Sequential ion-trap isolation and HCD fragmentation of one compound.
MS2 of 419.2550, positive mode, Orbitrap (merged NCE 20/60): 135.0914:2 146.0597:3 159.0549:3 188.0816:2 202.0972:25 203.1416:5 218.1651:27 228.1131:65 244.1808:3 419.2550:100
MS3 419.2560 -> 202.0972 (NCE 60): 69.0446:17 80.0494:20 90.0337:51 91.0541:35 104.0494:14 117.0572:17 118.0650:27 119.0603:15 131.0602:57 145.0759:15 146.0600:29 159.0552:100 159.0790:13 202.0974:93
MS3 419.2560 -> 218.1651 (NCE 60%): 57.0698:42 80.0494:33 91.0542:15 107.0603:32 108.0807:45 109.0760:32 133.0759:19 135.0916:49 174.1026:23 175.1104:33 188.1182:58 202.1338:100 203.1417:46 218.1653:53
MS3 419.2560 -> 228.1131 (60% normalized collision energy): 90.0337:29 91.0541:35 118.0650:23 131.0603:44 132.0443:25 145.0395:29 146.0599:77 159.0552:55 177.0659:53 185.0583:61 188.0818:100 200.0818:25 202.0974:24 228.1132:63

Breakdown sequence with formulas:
C24H31N6O+ -(C13H19N3)-> C11H12N3O+
C24H31N6O+ -(C11H11N3O)-> C13H20N3+
C24H31N6O+ -(C11H17N3)-> C13H14N3O+
adduct: [M+H]+
formula: C24H30N6O
smiles: Cn1c(N2CCN(c3nc(C(C)(C)C)nc4c3CCC4)CC2)nc2ccccc2c1=O
